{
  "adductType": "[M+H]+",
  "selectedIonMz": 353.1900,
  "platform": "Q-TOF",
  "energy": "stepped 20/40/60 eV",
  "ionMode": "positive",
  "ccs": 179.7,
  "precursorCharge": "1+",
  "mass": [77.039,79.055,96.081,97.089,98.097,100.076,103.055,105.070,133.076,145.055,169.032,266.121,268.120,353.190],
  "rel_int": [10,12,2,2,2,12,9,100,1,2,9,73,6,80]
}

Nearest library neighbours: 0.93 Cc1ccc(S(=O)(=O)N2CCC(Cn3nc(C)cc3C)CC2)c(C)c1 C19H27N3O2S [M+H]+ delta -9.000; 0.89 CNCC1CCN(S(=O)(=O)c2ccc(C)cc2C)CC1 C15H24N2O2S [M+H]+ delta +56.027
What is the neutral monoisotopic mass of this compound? 352.1821
Neutral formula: C18H28N2O3S
Fragment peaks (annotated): 266.121 C14H20NO2S+; 105.070 C8H9+; 100.076 C5H10NO+; 79.055 C6H7+; 77.039 C6H5+
Detected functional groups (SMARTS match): tertiary amine; sulfonamide; benzene ring; piperidine; morpholine
Enter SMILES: Cc1ccc(C)c(S(=O)(=O)N2CCC(CN3CCOCC3)CC2)c1
